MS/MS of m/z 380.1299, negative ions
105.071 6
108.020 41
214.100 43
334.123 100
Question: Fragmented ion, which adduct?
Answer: [M+HCOO]-
Question: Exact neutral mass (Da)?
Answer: 335.1304
Question: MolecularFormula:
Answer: C16H21N3O3S
Question: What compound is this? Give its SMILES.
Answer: CCS(=O)(=O)CCn1cc(NC(=O)Cc2ccccc2C)cn1
Question: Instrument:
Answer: Bruker timsTOF Pro 2
Question: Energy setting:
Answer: stepped 20/40/60 eV
Question: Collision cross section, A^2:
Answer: 258.3
